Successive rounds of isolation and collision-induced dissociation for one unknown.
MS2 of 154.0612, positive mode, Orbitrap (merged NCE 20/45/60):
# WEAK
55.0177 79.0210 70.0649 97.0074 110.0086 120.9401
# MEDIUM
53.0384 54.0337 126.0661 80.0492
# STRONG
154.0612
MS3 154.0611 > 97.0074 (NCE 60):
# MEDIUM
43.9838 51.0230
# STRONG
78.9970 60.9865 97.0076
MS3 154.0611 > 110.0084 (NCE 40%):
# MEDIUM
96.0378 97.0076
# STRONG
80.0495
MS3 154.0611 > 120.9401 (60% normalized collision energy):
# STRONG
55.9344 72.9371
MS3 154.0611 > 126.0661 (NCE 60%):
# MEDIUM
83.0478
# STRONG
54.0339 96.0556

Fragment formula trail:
C6H8N3O2+ -(CO)-> C5H8N3O+
Question: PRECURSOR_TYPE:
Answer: [M+H-H2O]+
Question: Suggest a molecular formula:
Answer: C6H9N3O3
Question: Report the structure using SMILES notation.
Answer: OC(=O)C(N)CCC(=O)C=[N+]=[N-]
Question: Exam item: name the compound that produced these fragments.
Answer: (2S)-2-amino-6-diazo-5-oxohexanoic acid
